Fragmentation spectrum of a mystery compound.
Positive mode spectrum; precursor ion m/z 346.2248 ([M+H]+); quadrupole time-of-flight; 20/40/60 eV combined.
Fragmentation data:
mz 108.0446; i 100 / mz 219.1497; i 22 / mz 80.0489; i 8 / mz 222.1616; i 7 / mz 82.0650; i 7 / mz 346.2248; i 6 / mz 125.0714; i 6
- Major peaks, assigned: 222.1616 C12H20N3O+, 219.1497 C13H19N2O+, 108.0446 C6H6NO+, 82.0650 C5H8N+, 80.0489 C5H6N+
- Annotate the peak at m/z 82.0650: C5H8N+
- From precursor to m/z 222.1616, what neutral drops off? C6H8N2O
- Give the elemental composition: C18H27N5O2
- Total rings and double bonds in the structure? 8
- What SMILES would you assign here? CN(C)Cc1nc(C2(NC(=O)c3cccn3C)CCCCCC2)no1
